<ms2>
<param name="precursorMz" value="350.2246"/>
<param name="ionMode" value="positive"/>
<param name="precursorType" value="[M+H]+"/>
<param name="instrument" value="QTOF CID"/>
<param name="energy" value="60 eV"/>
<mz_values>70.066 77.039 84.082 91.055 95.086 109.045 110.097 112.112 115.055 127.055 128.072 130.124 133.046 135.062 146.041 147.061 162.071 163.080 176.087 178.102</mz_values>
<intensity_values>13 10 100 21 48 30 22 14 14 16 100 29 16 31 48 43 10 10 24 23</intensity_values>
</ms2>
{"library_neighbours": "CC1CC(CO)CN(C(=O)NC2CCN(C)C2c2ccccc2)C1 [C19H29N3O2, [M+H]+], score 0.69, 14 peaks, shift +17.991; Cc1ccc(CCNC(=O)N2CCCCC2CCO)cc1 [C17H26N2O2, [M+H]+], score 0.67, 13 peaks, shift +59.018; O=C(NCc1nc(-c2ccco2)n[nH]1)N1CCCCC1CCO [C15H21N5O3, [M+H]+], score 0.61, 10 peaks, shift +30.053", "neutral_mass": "349.2166", "formula": "C19H28FN3O2", "fragments": "147.061 C10H8F+, 146.041 C9H5FN+, 135.062 C9H8F+, 130.124 C7H16NO+, 128.072 C6H10NO2+, 109.045 C7H6F+, 95.086 C7H11+, 84.082 C5H10N+", "diagnostic_ions": "109.045 = fluorobenzyl; 84.082 = tetrahydropyridinium (piperidine type)", "smiles": "CN1CCC(NC(=O)N2CCCCC2CCO)C1c1ccc(F)cc1"}
